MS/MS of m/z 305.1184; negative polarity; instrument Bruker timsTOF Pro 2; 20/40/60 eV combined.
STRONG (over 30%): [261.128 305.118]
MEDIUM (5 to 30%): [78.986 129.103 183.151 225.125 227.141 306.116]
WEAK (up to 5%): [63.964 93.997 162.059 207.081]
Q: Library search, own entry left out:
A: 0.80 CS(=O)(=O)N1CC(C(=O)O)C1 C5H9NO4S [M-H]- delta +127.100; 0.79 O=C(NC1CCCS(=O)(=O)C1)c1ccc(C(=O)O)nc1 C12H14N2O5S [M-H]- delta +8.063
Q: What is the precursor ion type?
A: [M-H]-
Q: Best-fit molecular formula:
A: C12H22N2O5S
Q: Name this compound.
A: 1-(2-methanesulfonamido-3-methylpentanoyl)pyrrolidine-3-carboxylic acid
Q: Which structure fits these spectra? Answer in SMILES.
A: CCC(C)C(NS(C)(=O)=O)C(=O)N1CCC(C(=O)O)C1
